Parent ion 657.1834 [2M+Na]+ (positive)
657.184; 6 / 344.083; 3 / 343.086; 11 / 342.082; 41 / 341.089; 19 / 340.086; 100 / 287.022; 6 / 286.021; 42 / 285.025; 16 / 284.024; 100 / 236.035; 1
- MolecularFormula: C13H20ClN3O2S
- Assign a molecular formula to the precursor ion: C26H40Cl2N6NaO4S2+
- MS2 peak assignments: 340.086 C13H20ClN3NaO2S+
- double_bond_equivalents: 5
- Instrument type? Bruker timsTOF Pro 2
- Energy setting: 20/40/60 eV combined
- CCS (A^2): 239.0
